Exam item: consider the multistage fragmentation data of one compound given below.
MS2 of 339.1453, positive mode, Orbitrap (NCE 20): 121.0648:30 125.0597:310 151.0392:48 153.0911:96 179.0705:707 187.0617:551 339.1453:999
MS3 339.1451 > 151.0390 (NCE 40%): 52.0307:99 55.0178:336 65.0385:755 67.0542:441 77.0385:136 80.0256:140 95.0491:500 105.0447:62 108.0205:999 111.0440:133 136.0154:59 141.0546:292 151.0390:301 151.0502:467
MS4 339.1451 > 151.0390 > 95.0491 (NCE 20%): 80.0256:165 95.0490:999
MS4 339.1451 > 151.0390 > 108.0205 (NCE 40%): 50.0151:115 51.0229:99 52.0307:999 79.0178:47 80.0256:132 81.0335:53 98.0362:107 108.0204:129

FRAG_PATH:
C18H19N4O3+ -(C10H12N4)-> C8H7O3+ -(C2O2)-> C6H7O+
C18H19N4O3+ -(C10H12N4)-> C8H7O3+ -(C2H3O)-> C6H4O2+
Question: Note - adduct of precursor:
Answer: [M+H]+
Question: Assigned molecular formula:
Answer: C18H18N4O3
Question: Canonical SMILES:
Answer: CCOc1ccc(C(=O)Nc2cccc(-c3ncn[nH]3)c2)cc1OC
